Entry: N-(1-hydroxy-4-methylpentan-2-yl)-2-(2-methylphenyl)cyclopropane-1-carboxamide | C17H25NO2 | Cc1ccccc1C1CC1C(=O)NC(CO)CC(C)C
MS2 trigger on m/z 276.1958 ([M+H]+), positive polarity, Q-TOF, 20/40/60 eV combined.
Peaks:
mz: [83.085, 91.054, 100.112, 105.070, 115.055, 116.062, 118.123, 128.062, 129.070, 131.086, 141.070, 144.058, 159.081, 258.186, 259.169, 276.196]
intensity: [15, 30, 15, 3, 63, 33, 26, 2, 7, 46, 61, 76, 100, 2, 3, 13]
ion: ["C6H11+", "C7H7+", "C6H14N+", "C8H9+", "C9H7+", "C9H8+", "C6H16NO+", "C10H8+", "C10H9+", "C10H11+", "C11H9+", "C10H8O+", "C11H11O+", "C17H24NO+", "C17H23O2+", "C17H26NO2+"]
CCS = 172.4
